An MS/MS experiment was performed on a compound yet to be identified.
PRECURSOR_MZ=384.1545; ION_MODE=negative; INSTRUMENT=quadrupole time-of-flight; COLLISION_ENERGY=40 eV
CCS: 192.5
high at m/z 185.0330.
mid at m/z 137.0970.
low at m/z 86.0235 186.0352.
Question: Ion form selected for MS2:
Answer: [M-H]-
Question: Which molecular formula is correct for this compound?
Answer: C18H22F3N3O3
Question: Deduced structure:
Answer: O=C(NC(CO)C(O)C1CCCCC1)c1c(C(F)(F)F)nc2ccccn12
